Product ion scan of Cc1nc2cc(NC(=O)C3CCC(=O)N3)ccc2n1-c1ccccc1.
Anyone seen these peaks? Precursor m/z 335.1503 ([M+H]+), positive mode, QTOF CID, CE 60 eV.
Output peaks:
(146.0720,179) "C8H8N3+"
(166.0664,187)
(167.0724,116)
(181.0766,141)
(182.0838,121)
(207.0927,158) "C14H11N2+"
(208.0914,319)
(209.0959,1000)
(222.1039,218) "C14H12N3+"
(223.1115,486)
(224.1188,852) "C14H14N3+"
(250.0983,186) "C15H12N3O+"
Collision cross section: 189.2
